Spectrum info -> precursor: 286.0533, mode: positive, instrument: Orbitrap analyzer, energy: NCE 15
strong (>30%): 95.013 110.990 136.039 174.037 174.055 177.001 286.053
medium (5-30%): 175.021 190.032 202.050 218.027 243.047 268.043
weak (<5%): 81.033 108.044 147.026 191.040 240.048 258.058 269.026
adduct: [M+H-H2O]+
formula: C15H13NO4S
smiles: O=C(NCC(O)c1ccc(-c2cccs2)o1)c1ccco1
